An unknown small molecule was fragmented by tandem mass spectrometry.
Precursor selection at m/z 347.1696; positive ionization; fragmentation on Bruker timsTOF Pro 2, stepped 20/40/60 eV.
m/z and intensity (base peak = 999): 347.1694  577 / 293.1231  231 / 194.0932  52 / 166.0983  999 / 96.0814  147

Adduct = [M+H]+
Neutral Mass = 346.1617
Precursor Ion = C15H22F3N4O2+
Fragments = 293.1231 C11H16F3N4O2+; 194.0932 C9H12N3O2+; 96.0814 C6H10N+
Formula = C15H21F3N4O2
Smiles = FC(F)(F)CN(C(=O)Cn1nc2n(c1=O)CCCCC2)C1CCC1
